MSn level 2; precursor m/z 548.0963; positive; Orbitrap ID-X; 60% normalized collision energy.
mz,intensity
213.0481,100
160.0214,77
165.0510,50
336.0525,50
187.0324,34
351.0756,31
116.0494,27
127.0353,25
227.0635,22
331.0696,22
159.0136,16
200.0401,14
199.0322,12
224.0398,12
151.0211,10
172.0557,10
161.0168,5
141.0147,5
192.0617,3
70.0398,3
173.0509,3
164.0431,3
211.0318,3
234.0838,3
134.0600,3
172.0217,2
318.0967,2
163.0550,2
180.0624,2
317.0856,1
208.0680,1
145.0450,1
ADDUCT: [M+H]+
FORMULA: C23H20F2N5O5PS
FRAGMENTS: 213.0481 C12H9N2S+; 187.0324 C10H7N2S+; 160.0214 C9H6NS+
NAME: Fosravuconazole
SMILES: CC(c1nc(-c2ccc(C#N)cc2)cs1)C(Cn1cncn1)(OCOP(=O)(O)O)c1ccc(F)cc1F
